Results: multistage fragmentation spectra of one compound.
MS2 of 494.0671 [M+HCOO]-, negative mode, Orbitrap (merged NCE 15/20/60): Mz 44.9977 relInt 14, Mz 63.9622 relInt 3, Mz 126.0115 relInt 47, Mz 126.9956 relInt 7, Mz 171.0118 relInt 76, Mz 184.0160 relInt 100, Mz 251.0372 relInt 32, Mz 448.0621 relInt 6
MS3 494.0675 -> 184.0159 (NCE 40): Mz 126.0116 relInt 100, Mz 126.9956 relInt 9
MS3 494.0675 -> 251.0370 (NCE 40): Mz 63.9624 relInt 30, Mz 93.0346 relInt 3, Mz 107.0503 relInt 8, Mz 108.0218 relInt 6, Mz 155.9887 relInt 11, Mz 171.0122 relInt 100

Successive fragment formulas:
C22H21ClNO8S- -(C14H14O6S)-> C8H7ClNO2-
State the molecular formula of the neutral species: C21H20ClNO6S. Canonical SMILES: COc1ccc(S(=O)(=O)C(CNC(=O)COc2ccc(Cl)cc2)c2ccco2)cc1.
